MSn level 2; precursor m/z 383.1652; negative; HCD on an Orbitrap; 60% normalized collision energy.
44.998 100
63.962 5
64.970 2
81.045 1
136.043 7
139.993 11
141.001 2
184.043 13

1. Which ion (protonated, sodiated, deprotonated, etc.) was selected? [M+HCOO]-
2. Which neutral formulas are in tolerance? C17H26N2O3S (+1.7 ppm), C16H28ClFO4 (+2.9 ppm), C14H24F6O2 (-3.1 ppm); 24 CHNOPSFCl formulas within 5 ppm
3. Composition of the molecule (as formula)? C17H26N2O3S
4. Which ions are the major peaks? 63.962 O2S-
5. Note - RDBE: 6
6. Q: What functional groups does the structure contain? amide, sulfonamide, benzene ring
7. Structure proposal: CCN(CC)S(=O)(=O)c1ccc(C(=O)NC2CCCCC2)cc1
